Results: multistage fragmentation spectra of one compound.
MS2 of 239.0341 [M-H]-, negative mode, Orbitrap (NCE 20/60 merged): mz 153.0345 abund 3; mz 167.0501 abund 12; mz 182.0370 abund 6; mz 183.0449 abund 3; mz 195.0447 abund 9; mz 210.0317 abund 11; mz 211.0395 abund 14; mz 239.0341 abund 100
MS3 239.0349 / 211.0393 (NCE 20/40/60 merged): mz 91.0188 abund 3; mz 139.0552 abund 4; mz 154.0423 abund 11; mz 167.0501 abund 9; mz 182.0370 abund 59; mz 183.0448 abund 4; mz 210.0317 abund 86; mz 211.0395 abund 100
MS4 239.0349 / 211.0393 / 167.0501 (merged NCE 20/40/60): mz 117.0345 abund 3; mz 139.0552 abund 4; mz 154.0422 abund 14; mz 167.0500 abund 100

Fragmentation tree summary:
C14H7O4-, minus CO gives C13H7O3-, minus CO2 gives C12H7O-
Give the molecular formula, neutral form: C14H8O4. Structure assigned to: 2,6-Dihydroxyanthraquinone. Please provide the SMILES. O=C1c2ccc(O)cc2C(=O)c2ccc(O)cc21.
